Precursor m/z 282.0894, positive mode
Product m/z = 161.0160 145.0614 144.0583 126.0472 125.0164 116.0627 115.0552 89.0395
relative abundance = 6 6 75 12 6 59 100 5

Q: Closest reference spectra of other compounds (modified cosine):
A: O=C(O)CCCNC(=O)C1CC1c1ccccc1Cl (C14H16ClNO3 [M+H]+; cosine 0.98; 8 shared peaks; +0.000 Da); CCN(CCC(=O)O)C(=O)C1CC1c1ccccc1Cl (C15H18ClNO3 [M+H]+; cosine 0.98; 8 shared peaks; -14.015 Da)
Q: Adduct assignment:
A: [M+H]+
Q: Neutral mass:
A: 281.0819
Q: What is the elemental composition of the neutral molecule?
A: C14H16ClNO3
Q: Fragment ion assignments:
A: 161.0160 C10H6Cl+; 126.0472 C10H6+; 125.0164 C7H6Cl+; 116.0627 C9H8+; 115.0552 C9H7+; 89.0395 C7H5+
Q: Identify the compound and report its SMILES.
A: c1cccc(Cl)c1C1CC1C(=O)NCC(C)C(=O)O
Q: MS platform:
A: Bruker timsTOF Pro 2
Q: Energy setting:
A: 60 eV
Q: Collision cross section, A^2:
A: 161.1
